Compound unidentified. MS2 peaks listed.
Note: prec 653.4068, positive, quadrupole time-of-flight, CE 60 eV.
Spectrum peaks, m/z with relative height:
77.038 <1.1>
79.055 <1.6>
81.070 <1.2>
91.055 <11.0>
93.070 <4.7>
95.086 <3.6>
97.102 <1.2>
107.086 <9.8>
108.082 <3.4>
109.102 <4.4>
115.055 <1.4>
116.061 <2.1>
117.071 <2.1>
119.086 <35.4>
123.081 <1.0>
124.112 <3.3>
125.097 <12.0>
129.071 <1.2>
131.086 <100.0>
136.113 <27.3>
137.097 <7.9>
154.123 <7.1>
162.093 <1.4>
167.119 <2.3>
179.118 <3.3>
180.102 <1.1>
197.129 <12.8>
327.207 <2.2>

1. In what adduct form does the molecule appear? [2M+H]+
2. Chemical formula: C20H26N2O2
3. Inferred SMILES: Cc1cccc2c1CCC2NC(=O)NCC12CC1COC21CCC1
